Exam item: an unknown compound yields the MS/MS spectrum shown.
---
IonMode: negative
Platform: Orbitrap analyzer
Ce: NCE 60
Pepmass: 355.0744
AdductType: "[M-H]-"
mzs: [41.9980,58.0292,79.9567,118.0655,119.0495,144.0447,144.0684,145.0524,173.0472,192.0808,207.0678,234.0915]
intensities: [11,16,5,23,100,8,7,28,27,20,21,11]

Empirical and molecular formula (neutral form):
C18H16N2O4S
Can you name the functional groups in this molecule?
amide, sulfonamide, benzene ring
Resolved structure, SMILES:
CC(=O)NS(=O)(=O)c1ccc(-c2c(-c3ccccc3)noc2C)cc1
